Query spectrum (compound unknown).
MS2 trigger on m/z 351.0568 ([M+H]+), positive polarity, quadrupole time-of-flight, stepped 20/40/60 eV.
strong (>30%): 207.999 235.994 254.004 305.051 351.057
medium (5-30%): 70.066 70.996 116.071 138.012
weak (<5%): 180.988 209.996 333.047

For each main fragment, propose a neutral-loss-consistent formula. 305.051 C15H14ClN2OS+, 235.994 C11H7ClNOS+, 207.999 C10H7ClNS+
What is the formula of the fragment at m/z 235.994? C11H7ClNOS+
Neutral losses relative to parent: CH2O2 (formic acid (or H2O + CO)) to 305.051
Signature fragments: 70.066 = pyrrolinium (proline/pyrrolidine immonium)
Formula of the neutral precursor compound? C16H15ClN2O3S
Best-matching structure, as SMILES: s1cc(CC(=O)N2CCCC2C(=O)O)nc1-c1ccccc1Cl
What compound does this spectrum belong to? (2R)-1-{2-[2-(2-chlorophenyl)-1,3-thiazol-4-yl]acetyl}pyrrolidine-2-carboxylic acid
